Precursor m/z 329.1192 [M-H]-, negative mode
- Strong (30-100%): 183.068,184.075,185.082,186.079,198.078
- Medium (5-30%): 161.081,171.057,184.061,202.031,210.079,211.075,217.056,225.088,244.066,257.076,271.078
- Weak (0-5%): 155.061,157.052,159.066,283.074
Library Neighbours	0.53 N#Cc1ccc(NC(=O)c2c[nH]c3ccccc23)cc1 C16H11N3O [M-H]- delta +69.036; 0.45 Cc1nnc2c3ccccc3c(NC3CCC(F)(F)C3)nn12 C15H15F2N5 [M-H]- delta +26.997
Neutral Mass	330.1263
Candidate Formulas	C15H18N6OS (+0.6 ppm), C14H19F5O3 (+3.2 ppm), C12H19ClF4N4 (+9.2 ppm); 62 CHNOPSFCl formulas within 10 ppm
Formula	C15H18N6OS
Fragments	283.074 C13H11N6S-, 271.078 C12H11N6S-, 244.066 C11H10N5S-, 161.081 C8H9N4-, 159.066 C8H7N4-
Smiles	Cc1cc(-c2csc(N3CCOCC3)n2)c(C)n1-c1ncn[nH]1
Instrument	Bruker timsTOF Pro 2
Collision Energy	60 eV
Ccs	187.7
